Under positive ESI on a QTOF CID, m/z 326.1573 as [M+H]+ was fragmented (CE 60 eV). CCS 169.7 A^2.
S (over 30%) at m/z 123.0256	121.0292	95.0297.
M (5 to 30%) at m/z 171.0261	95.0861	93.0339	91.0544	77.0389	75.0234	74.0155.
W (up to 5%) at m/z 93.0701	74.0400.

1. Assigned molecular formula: C17H21F2NO3
2. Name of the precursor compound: 4-[2-(difluoromethoxy)benzoyl]-1-oxa-4-azaspiro[5.5]undecane
3. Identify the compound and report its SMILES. FC(F)Oc1ccccc1C(=O)N1CCOC2(CCCCC2)C1
